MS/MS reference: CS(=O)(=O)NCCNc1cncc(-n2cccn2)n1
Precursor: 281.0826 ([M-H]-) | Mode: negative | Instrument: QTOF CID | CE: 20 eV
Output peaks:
strong (>30%): 93.9976 [CH4NO2S-] 160.0630 [C7H6N5-] 203.1054 [C9H11N6-] 281.0831 [C10H13N6O2S-]
weak (<5%): 204.1012
